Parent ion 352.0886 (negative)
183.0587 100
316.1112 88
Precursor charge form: [M+Cl]-. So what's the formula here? C16H19N3O2S. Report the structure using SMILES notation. CCc1c(C)sc(NC(=O)Nc2ccc(C)cc2)c1C(N)=O. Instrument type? Orbitrap ID-X. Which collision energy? 15% (normalized).
